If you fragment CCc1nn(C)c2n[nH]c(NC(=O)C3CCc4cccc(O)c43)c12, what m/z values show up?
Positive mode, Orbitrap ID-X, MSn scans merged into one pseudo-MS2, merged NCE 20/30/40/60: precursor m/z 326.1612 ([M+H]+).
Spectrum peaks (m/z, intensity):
strong (>30%): 105.070 133.065 178.086
medium (5-30%): 51.023 77.039 79.054 95.049 103.054 149.082 166.109 176.093 326.161
